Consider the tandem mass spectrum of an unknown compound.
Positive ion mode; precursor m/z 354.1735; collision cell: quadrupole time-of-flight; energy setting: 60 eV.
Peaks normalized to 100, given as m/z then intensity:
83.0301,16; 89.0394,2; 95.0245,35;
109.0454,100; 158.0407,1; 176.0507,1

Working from [M+H]+: M = 354.1735 - 1.0073 = 353.1662 Da.
Exam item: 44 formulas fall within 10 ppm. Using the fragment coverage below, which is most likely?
C16H21F2N5O2 -0.3 ppm, 100%
C17H25FN3O2P -1.8 ppm, 100%
C19H20FN5O +2.9 ppm, 100%
C16H24FN5OS -6.6 ppm, 100%
Product-ion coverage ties C19H20FN5O with C16H21F2N5O2; formula assigned as C19H20FN5O (+2.9 ppm, RDBE 12).
How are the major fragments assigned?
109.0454 C7H6F+, loss of C12H15N5O; fluorobenzyl
95.0245 C4H3N2O+, loss of C15H18FN3
This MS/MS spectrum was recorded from O=C(Nc1ccnn1Cc1ccc(F)cc1)c1ccn(C2CCCC2)n1, which has the formula C19H20FN5O.
